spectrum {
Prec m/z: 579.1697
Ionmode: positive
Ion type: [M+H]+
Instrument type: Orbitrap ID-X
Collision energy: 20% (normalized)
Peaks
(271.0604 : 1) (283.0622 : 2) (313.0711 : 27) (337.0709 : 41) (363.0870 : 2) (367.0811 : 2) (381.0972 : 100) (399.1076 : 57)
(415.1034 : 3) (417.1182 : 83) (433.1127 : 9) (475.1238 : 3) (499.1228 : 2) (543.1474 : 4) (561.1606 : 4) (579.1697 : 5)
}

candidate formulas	C28H29ClF2N2O7 (-1.2 ppm), C27H30O14 (-2.0 ppm), C23H26F4N4O9 (-2.0 ppm), C17H24F6N10O4S (+3.0 ppm), C20H27ClF3N10O3P (-3.7 ppm); 399 CHNOPSFCl formulas within 5 ppm
formula	C27H30O14
fragments	417.1182 C21H21O9+; 399.1076 C21H19O8+; 381.0972 C21H17O7+; 337.0709 C19H13O6+; 313.0711 C17H13O6+
neutral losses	C6H10O5 (an anhydrohexose) to 417.1182; C6H12O6 (a hexose) to 399.1076
rdbe	13
class	Flavonoid glycosides
smiles	CC1OC(Oc2cc(O)c3c(=O)cc(-c4ccc(O)cc4)oc3c2C2OC(CO)C(O)C(O)C2O)C(O)C(O)C1O
